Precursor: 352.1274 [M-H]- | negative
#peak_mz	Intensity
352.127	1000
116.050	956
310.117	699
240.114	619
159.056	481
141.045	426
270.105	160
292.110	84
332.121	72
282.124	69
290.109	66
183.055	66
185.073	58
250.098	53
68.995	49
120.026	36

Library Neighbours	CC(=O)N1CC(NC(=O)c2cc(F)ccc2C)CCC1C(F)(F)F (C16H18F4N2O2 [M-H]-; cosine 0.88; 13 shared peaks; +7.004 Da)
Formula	C17H18F3N3O2
Groups	amide; benzene ring; indole; piperidine; trifluoromethyl
Smiles	CC(=O)N1CC(NC(=O)c2cccc3[nH]ccc23)CCC1C(F)(F)F
Instrument	Bruker timsTOF Pro 2
Collision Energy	40 eV
Ccs	209.5
